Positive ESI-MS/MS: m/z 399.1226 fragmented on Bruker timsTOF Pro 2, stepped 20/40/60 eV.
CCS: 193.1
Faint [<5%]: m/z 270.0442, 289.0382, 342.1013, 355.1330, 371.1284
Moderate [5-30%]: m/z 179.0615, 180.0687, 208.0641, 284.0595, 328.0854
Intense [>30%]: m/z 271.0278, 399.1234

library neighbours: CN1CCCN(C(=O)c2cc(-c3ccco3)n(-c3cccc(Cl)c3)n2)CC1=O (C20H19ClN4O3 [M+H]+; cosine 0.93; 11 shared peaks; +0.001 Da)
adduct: [M+H]+
candidate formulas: C20H19ClN4O3 (+1.9 ppm), C15H24FO9P (+2.8 ppm), C20H22Cl2F2N2 (+6.3 ppm), C14H24ClFN4O4S (-9.4 ppm); 187 CHNOPSFCl formulas within 10 ppm
formula: C20H19ClN4O3
smiles: CN1CCCN(C(=O)c2cc(-c3ccco3)n(-c3ccc(Cl)cc3)n2)CC1=O
